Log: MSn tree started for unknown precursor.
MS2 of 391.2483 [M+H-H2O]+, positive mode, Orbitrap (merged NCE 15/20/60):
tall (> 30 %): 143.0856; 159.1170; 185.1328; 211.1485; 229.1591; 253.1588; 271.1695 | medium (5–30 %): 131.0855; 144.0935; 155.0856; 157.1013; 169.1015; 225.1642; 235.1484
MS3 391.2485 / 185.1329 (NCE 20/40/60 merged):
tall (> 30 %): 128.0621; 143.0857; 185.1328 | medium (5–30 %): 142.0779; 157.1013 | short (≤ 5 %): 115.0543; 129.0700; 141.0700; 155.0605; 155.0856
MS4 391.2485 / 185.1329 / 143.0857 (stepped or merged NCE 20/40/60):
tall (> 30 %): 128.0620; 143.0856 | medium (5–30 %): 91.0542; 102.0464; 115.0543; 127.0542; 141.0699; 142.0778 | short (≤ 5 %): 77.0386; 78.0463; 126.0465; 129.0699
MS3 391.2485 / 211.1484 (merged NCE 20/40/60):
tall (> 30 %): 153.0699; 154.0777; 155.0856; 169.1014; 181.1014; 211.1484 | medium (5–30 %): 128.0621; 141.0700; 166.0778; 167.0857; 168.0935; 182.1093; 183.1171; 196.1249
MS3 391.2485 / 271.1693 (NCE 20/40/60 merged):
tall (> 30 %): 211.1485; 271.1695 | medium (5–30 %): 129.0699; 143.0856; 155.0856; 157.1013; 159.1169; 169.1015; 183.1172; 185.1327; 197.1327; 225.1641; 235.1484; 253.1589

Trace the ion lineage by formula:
C23H35O5+, minus C9H18O5 gives C14H17+, minus C3H6 gives C11H11+
C23H35O5+, minus C7H16O5 gives C16H19+
C23H35O5+, minus C5H12O3 gives C18H23O2+
formula: C23H36O6
class: Medium-chain hydroxy acids and derivatives
np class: Polyketides > Cyclic polyketides > Monacolins and Monacolin derivatives
smiles: CCC(C)C(=O)OC1CCC=C2C=CC(C)C(CCC(O)CC(O)CC(=O)O)C21
name: Mevinic acid
main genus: Penicillium
